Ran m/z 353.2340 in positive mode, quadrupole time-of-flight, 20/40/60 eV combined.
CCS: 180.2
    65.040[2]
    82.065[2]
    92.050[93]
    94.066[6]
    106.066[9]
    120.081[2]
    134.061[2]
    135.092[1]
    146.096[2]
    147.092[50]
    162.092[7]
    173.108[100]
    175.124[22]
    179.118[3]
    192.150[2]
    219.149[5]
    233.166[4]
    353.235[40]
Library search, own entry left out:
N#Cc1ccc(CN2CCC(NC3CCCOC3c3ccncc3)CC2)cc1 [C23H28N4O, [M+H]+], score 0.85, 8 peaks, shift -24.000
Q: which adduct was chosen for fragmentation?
[M+H]+
Monoisotopic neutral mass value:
352.2263
What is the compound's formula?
C21H28N4O
What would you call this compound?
1-[(pyridin-3-yl)methyl]-N-[(2R,3S)-2-(pyridin-4-yl)oxan-3-yl]piperidin-4-amine
What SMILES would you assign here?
c1cncc(CN2CCC(NC3CCCOC3c3ccncc3)CC2)c1
